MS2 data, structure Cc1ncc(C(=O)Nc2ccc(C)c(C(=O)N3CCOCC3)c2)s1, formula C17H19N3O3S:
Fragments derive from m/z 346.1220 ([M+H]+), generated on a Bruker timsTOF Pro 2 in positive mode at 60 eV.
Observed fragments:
m/z (Th), Intensity, Annotation
77.039, 12, C6H5+
79.054, 8, 
98.006, 100, C4H4NS+
100.002, 5, 
126.001, 73, C5H4NOS+
130.066, 7, C9H8N+
132.045, 9, C8H6NO+
135.027, 6, 
162.037, 14, 
190.032, 12, 
CCS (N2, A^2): 185.6
